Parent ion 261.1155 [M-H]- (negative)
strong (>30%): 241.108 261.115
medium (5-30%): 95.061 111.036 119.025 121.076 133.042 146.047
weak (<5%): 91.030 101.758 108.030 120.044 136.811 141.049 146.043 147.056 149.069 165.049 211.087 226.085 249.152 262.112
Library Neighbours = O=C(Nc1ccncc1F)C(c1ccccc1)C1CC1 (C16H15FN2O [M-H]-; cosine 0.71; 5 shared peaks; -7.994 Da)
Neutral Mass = 262.1230
Formula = C13H15FN4O
Precursor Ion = C13H14FN4O-
Rdbe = 8
Smiles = Cc1cc(C)n(C(C)C(=O)Nc2ccncc2F)n1
Instrument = Bruker timsTOF Pro 2
Collision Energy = stepped 20/40/60 eV
Ccs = 161.9
